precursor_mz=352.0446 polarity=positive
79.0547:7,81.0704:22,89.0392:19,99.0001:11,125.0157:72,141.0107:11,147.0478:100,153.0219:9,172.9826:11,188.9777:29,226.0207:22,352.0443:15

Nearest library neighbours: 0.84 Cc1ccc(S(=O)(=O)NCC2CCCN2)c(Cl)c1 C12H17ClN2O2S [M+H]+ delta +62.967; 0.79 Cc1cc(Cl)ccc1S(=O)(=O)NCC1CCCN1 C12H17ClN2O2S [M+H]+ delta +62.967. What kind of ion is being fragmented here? [M+H]+. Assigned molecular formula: C13H18ClNO4S2. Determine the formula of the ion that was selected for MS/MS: C13H19ClNO4S2+. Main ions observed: 226.0207 C6H12NO4S2+; 188.9777 C7H6ClO2S+; 147.0478 C6H11O2S+; 125.0157 C7H6Cl+; 81.0704 C6H9+. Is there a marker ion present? 125.0157 = chlorobenzyl. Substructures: sulfone; sulfonamide; benzene ring; aryl chloride. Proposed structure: Cc1ccc(S(=O)(=O)NCC2CCCS(=O)(=O)C2)c(Cl)c1. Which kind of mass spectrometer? Bruker timsTOF Pro 2. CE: 20/40/60 eV combined. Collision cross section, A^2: 173.2.
